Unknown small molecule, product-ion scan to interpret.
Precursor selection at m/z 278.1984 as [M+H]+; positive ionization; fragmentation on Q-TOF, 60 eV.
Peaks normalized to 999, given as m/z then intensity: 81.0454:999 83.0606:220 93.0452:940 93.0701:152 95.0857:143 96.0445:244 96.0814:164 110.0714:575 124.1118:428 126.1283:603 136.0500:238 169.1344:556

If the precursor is [M+H]+, then M = 278.1984 - 1.0073 = 277.1911 Da.
Tolerance 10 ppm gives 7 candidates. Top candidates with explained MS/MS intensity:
C11H24FN5O2 -1.0 ppm, 40%
C12H28N3O2P -2.9 ppm, 40%
C14H23N5O +3.1 ppm, 100%
C11H27N5OS -9.0 ppm, 40%
Fragment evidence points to C14H23N5O; deviation +3.1 ppm, 6 rings plus double bonds.
Annotated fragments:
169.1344 C9H17N2O+, loss of C5H7N3
126.1283 C8H16N+, loss of C6H8N4O
124.1118 C8H14N+, loss of C6H10N4O
110.0714 C5H8N3+, loss of C9H16N2O
96.0445 C5H6NO+, loss of C9H18N4
93.0452 C5H5N2+, loss of C9H19N3O
81.0454 C4H5N2+, loss of C10H19N3O
Substructures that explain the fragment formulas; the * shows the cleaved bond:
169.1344 *C(=O)NCC1CCCCN(C)C1
126.1283 *CC1CCCCN(C)C1
124.1118 *CC1CCCCN(C)C1
110.0714 *NCc1ncccn1
Identified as 1-[(1-methylazepan-3-yl)methyl]-3-[(pyrimidin-2-yl)methyl]urea (C14H23N5O); SMILES: CN1CCCCC(CNC(=O)NCc2ncccn2)C1
